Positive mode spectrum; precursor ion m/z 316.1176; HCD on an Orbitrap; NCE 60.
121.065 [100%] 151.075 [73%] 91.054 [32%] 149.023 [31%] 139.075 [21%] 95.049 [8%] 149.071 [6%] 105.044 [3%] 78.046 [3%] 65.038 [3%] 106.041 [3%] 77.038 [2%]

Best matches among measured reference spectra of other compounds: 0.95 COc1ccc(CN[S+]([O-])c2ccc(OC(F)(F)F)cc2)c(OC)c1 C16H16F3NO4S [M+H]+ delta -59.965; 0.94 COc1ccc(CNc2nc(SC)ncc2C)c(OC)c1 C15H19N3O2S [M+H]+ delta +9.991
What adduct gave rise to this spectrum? [M+H]+
Top-ranked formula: C17H17NO5
What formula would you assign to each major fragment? 151.075 C9H11O2+; 121.065 C8H9O+; 91.054 C7H7+
Any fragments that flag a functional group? 121.065 = methoxybenzyl, 91.054 = benzyl/tropylium, 77.038 = phenyl
Identify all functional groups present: amide; methoxy; benzene ring
Tentative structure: COc1ccc(CNC(=O)c2ccc3c(c2)OCO3)c(OC)c1
